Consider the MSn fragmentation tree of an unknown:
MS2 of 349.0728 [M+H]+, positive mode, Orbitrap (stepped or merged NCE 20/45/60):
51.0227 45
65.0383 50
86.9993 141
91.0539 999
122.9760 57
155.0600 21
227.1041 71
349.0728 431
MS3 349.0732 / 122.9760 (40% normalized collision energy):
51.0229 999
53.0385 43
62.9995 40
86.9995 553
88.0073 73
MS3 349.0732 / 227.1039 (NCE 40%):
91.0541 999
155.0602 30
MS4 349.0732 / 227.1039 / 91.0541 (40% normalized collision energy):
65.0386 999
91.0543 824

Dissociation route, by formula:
C15H15Cl2N6+, minus C11H10N6 gives C4H5Cl2+
C15H15Cl2N6+, minus C4H4Cl2 gives C11H11N6+, minus C4H4N6 gives C7H7+
Formula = C15H14Cl2N6
Smiles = ClC1(Cl)CC1CNc1ncnc2c1nnn2Cc1ccccc1
